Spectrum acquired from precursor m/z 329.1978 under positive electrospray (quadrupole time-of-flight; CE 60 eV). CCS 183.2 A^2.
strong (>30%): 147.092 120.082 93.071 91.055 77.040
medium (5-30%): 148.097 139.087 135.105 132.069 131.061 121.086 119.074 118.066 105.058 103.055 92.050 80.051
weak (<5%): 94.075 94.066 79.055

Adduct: [M+H]+
Neutral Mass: 328.1899
Precursor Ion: C18H25N4O2+
Formula: C18H24N4O2
Smiles: c1ccc(C(=O)N2CCOCC2c2c(C)n[nH]c2C)nc1C(C)C
